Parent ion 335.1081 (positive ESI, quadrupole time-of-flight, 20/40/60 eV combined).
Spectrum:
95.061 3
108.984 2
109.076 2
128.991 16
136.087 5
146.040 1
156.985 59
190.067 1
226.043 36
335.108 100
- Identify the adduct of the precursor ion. [M+H]+
- Formula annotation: C16H16ClFN4O
- Proposed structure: Cc1nccc(N2CCN(C(=O)c3cccc(F)c3Cl)CC2)n1
